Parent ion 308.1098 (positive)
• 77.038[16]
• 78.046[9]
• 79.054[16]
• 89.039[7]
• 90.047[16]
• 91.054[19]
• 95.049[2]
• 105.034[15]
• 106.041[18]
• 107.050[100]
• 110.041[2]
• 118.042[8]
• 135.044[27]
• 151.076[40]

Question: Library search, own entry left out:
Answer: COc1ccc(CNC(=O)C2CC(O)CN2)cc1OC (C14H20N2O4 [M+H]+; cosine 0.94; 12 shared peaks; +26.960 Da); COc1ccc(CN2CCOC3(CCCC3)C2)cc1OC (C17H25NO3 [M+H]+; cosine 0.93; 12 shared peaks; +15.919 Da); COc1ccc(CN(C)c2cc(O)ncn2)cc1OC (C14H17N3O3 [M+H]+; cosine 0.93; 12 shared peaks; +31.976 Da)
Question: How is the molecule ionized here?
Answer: [M+H]+
Question: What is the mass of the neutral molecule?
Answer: 307.1020
Question: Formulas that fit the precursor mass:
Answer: C9H21ClF2N3O2P (-0.9 ppm), C16H15F2NO3 (+1.7 ppm), C13H20Cl2FN3 (+2.3 ppm), C11H19ClFN5S (-2.8 ppm), C19H14FNO2 (+5.4 ppm); 42 CHNOPSFCl formulas within 10 ppm
Question: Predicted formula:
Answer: C16H15F2NO3
Question: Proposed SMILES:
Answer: COc1ccc(CC(=O)Nc2ccc(F)cc2F)cc1OC
Question: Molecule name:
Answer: N-(2,4-difluorophenyl)-2-(3,4-dimethoxyphenyl)acetamide
Question: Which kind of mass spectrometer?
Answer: Bruker timsTOF Pro 2
Question: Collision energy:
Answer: 60 eV
Question: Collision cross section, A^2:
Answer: 171.5
